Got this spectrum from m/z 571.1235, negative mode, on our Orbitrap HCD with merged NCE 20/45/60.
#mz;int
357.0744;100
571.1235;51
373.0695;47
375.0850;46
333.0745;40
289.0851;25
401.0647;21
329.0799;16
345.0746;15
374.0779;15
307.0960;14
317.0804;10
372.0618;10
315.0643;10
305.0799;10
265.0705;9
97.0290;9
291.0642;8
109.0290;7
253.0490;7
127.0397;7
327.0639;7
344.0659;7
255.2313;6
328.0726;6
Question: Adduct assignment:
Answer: [M-H]-
Question: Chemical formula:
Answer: C31H24O11
Question: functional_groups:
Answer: ester; ketone; phenol; alcohol; methoxy; benzene ring
Question: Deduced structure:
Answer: c1c2c(c(O)c3c1OC1(C(=O)OC)C(=C3O)C(=O)CCC1O)C1C=CC3(C2)C(=O)c2cc(C)cc(O)c2C(O)=C3C1=O
Question: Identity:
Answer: Xanthoquinodin A1
Question: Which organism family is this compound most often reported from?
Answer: Chaetomiaceae
